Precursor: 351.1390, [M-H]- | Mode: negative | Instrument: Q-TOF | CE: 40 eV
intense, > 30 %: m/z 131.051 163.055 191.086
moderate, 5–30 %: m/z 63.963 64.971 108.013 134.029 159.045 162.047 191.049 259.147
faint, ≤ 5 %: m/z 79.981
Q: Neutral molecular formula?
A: C17H24N2O4S
Q: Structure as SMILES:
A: CCS(=O)(=O)NC1CCN(C(=O)C2(O)Cc3ccccc3C2)CC1
